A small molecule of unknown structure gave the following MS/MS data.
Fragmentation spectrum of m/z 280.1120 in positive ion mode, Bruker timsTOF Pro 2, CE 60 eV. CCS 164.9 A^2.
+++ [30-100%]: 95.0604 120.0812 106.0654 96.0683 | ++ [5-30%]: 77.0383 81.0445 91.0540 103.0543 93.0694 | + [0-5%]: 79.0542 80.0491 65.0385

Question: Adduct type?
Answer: [M+H]+
Question: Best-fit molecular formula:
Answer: C13H17N3O2S
Question: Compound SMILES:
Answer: Cc1ccc(NS(=O)(=O)c2c(C)n[nH]c2C)c(C)c1
